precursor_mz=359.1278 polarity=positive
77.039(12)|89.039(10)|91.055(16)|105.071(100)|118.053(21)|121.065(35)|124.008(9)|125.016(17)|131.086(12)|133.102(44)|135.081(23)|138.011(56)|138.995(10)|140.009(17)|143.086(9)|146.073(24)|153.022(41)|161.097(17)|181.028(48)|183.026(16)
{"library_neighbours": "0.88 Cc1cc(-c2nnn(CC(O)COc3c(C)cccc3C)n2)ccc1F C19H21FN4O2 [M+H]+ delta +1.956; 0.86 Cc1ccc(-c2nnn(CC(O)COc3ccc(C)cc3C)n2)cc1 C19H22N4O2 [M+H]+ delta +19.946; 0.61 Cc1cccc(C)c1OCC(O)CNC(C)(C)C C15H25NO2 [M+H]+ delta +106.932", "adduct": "[M+H]+", "candidate_formulas": "C14H20FN4O4P (-0.3 ppm), C15H28ClFO2S2 (+0.5 ppm), C16H24ClN2O3P (-2.2 ppm), C18H19ClN4O2 (+2.4 ppm), C14H24ClFO7 (+3.0 ppm); 96 CHNOPSFCl formulas within 10 ppm", "formula": "C18H19ClN4O2", "fragments": "181.028 C7H6ClN4+; 135.081 C9H11O+; 133.102 C10H13+; 121.065 C8H9O+; 105.071 C8H9+", "smiles": "Cc1cccc(C)c1OCC(O)Cn1nnc(-c2cccc(Cl)c2)n1", "instrument": "Bruker timsTOF Pro 2", "collision_energy": "40 eV", "ccs": "190.8"}
